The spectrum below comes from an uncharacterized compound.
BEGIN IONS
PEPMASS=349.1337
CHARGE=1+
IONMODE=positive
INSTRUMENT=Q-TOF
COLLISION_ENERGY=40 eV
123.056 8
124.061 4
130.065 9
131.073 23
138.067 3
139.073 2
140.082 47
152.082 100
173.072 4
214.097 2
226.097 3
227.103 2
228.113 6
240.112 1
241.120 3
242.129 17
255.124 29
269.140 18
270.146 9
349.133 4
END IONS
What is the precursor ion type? [M+H]+. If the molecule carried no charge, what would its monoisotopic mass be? 348.1256. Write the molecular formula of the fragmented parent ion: C16H21N4O3S+. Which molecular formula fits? C16H20N4O3S. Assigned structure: COc1nc(C)cc(N2CCN(S(C)(=O)=O)c3ccccc3C2)n1.
